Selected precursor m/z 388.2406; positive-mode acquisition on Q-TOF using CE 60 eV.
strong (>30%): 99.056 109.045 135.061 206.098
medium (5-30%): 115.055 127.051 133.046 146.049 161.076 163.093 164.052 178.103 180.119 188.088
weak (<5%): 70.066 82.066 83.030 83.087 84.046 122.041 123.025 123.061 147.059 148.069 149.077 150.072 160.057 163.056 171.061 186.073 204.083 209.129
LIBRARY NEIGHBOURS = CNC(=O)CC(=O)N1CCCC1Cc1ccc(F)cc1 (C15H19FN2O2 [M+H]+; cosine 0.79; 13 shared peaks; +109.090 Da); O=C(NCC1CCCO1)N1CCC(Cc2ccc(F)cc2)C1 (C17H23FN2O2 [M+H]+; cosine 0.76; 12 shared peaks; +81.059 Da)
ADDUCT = [M+H]+
FORMULA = C22H30FN3O2
GROUPS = lactam, urea, benzene ring, pyrrolidine, aryl fluoride
SMILES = O=C(NC1CCN(C2CCCCC2)C1=O)N1CCCC1Cc1ccc(F)cc1
